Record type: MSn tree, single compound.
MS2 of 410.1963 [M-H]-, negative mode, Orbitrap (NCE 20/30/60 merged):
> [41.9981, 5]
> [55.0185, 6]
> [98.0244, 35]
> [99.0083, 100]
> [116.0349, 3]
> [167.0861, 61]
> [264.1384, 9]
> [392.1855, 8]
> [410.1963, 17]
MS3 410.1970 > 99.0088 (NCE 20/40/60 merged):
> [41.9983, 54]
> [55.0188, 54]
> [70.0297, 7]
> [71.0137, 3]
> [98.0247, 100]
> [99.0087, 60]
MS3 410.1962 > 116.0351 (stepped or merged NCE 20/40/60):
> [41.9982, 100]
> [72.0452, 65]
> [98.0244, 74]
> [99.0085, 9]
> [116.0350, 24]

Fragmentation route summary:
C24H28NO5- -(C20H25NO2)-> C4H3O3-
C24H28NO5- -(C20H22O2)-> C4H6NO3-
What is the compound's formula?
C24H29NO5
So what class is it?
Benzene and substituted derivatives / Biphenyls and derivatives
Connectivity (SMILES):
CCOC(=O)C(C)CC(Cc1ccc(-c2ccccc2)cc1)NC(=O)CCC(=O)O
Name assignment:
Sacubitril
